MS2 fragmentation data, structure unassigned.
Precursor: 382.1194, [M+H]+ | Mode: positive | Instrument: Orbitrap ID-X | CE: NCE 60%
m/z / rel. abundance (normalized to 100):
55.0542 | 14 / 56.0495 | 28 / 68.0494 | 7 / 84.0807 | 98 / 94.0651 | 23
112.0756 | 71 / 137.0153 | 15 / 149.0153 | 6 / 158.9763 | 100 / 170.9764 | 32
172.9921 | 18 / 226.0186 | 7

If [M+H]+ is correct, the neutral compound is 382.1194 - 1.0073 = 381.1121 Da.
68 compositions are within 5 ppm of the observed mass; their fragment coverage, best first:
C16H21ClN5O2P 0.0 ppm, 100%
C17H21Cl2N5O -0.5 ppm, 100%
C11H18F2N7O4P -1.2 ppm, 100%
C8H16F5N9OS +0.7 ppm, 91%
Coverage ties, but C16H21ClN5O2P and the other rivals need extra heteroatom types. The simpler C17H21Cl2N5O is right (-0.5 ppm; RDBE 9).
Interpretation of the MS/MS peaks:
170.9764 C8H5Cl2+, loss of C9H17N5O
158.9763 C7H5Cl2+, loss of C10H17N5O
112.0756 C6H10NO+, loss of C11H12Cl2N4
84.0807 C5H10N+, loss of C12H12Cl2N4O; tetrahydropyridinium (piperidine type)
56.0495 C3H6N+, loss of C14H16Cl2N4O
Answer: C17H21Cl2N5O, O=C(NCc1cn(CCc2cc(Cl)ccc2Cl)nn1)C1CCNCC1
